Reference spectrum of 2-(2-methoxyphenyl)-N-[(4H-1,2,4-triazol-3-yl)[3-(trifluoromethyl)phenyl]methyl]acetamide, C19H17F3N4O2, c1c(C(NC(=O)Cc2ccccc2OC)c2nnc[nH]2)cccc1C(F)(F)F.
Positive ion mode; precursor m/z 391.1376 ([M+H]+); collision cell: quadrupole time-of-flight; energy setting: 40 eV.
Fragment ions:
strong (>30%): 226.0593 [C10H7F3N3+]
medium (5-30%): 121.0658 206.0531 91.0555 174.0533 [C8H7F3N+]
weak (<5%): 199.0490 93.0710
